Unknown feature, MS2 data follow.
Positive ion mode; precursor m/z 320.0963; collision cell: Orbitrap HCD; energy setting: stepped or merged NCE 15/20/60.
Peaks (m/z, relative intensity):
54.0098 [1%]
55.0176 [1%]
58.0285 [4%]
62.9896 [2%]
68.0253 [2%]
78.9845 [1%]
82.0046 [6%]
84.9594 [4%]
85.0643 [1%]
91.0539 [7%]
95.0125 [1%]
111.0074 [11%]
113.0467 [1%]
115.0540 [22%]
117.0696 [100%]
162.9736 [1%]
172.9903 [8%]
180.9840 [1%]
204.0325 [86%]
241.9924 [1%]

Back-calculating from [M+H]+, 320.0963 - 1.0073 yields a neutral mass of 319.0890 Da.
Of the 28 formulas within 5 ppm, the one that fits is C16H17NO4S (+3.7 ppm, RDBE 9).
Breaking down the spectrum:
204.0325 C7H10NO4S+, loss of C9H8
172.9903 C6H5O4S+, loss of C10H13N
117.0696 C9H9+, loss of C7H9NO4S
115.0540 C9H7+, loss of C7H11NO4S
91.0539 C7H7+, loss of C9H11NO4S; benzyl/tropylium
Fragment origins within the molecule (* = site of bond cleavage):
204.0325 *N(C)C(=O)c1ccc(S(C)(=O)=O)o1
172.9903 *C(=O)c1ccc(S(C)(=O)=O)o1
117.0696 *C1CCc2ccccc21
115.0540 *C1CCc2ccccc21
Verdict: CN(C(=O)c1ccc(S(C)(=O)=O)o1)C1CCc2ccccc21 (formula C16H17NO4S).
